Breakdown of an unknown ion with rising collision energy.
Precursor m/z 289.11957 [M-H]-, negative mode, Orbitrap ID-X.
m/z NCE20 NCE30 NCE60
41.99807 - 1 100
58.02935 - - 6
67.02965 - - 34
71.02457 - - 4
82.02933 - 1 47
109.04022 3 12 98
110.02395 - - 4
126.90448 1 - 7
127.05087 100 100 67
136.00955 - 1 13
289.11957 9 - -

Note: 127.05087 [C5H7N2O2-] is the top peak at low CE, replaced by 41.99807 [CNO-] once the energy is high.
1. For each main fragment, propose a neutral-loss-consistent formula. 127.05087 C5H7N2O2-; 109.04022 C5H5N2O-; 82.02933 C4H4NO-; 67.02965 C3H3N2-; 41.99807 CNO-
2. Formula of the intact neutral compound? C15H18N2O4
3. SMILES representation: COc1cccc(CCC(=O)NC2CCC(=O)NC2=O)c1
